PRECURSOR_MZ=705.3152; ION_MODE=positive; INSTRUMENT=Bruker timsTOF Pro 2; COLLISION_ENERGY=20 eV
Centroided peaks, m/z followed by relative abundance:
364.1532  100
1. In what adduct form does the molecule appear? [2M+Na]+
2. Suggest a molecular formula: C20H23NO4
